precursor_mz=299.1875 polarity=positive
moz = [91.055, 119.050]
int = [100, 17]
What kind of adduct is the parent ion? [M+H]+
Formula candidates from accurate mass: C17H22N4O (+2.9 ppm), C13H27FO6 (+3.5 ppm), C12H22F4N4 (+7.3 ppm), C10H19FN10 (+8.1 ppm); 16 CHNOPSFCl formulas within 10 ppm
Molecular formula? C17H22N4O
Top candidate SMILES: C(=O)(c1ccccc1C)N1CCC(c2nncn2CC)CC1
Which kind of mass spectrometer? Bruker timsTOF Pro 2
Collision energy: 60 eV
Collision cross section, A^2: 169.7
